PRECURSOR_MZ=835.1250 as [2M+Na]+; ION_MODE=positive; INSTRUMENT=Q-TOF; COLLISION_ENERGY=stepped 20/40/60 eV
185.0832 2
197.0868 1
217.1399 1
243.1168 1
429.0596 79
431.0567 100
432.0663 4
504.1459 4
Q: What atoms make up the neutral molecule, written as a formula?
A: C19H20BrFN2O2
Q: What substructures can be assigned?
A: amide, tertiary amine, benzene ring, piperazine, aryl fluoride, aryl bromide
Q: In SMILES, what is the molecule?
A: CN1CCN(C(=O)COc2ccc(F)cc2Br)C(c2ccccc2)C1
